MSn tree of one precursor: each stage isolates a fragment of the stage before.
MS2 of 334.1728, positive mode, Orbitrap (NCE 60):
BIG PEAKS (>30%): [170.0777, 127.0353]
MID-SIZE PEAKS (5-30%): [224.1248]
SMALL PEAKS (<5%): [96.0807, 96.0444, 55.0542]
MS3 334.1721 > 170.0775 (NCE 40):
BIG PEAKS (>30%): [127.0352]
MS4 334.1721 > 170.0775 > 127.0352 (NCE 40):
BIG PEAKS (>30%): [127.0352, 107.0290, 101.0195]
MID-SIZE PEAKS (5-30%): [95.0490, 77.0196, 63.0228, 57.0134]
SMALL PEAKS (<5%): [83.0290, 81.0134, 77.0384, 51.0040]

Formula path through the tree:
C18H22F2N3O+ -(C9H12N2O)-> C9H10F2N+ -(C2H5N)-> C7H5F2+
{"adduct": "[M+H]+", "formula": "C18H21F2N3O", "smiles": "Cc1cnc(OCC2CCCN(Cc3cc(F)cc(F)c3)C2)nc1"}
